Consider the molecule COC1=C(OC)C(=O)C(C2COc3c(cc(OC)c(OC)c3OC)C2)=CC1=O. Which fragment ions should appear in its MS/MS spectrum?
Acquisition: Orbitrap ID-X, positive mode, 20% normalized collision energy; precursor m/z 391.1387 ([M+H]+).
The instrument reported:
109.101	69
127.112	128
133.101	34
151.112	46	C10H15O+
169.123	69	C10H17O2+
183.065	174	C9H11O4+
187.133	46
195.065	91	C10H11O4+
197.081	999	C10H13O4+
327.087	59	C18H15O6+
359.113	87	C19H19O7+
360.121	49	C19H20O7+
